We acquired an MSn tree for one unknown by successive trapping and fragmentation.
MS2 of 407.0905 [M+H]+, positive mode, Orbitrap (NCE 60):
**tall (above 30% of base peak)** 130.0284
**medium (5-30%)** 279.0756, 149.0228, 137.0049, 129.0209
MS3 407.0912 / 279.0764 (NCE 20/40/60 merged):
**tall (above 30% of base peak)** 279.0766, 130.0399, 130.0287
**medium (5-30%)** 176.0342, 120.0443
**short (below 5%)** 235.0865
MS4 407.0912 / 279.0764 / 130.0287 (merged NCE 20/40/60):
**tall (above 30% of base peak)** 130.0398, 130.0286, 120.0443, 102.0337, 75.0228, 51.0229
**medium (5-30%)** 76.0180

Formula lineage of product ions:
C21H16ClN4O3+, minus C5H5ClN2 gives C16H11N2O3+, minus C8H7NO2 gives C8H4NO+
FORMULA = C21H15ClN4O3
SMILES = COc1ccc(NC(=O)c2ccc(C#N)cc2)c(C(=O)Nc2ccc(Cl)cn2)c1
